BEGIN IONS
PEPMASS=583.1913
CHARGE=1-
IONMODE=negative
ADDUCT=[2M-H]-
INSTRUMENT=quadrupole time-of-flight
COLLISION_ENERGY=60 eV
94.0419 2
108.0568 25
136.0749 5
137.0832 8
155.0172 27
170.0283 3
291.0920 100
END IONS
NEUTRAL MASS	292.0994
FORMULA	C13H16N4O2S
FRAGMENTS	291.0920 C13H15N4O2S-, 155.0172 C7H7O2S-, 108.0568 C5H6N3-
SMILES	Cc1ccc(S(=O)(=O)N2CCC(c3nnc[nH]3)C2)cc1
